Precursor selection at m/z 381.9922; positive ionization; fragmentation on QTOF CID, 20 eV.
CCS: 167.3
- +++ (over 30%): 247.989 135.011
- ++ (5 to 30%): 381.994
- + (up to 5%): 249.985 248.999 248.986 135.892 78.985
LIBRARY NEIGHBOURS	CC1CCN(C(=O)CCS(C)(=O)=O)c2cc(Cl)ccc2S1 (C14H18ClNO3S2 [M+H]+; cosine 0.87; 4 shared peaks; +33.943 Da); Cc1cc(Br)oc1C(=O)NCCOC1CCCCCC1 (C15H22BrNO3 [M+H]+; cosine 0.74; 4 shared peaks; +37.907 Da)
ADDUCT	[M+H]+
NEUTRAL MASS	380.9846
FORMULA	C13H14BrF2NO3S
GROUPS	amide; sulfone; benzene ring; aryl fluoride; aryl bromide
SMILES	O=C(C(C)S(C)(=O)=O)N1CCCc2c(Br)c(F)cc(F)c21
